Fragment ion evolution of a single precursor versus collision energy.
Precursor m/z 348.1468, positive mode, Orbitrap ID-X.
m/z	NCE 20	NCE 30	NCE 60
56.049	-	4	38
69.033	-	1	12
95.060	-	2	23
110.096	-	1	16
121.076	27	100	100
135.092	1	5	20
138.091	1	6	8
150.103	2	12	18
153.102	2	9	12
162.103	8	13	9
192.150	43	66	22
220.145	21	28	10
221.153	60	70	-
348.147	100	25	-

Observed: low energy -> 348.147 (C18H23ClN3O2+) base peak; high energy -> 121.076 (C7H9N2+) base peak.
Adduct	[M+H]+
Formula	C18H22ClN3O2
Smiles	Cc1cnn(CC2CN(C(=O)C(C)(C)Oc3ccc(Cl)cc3)C2)c1
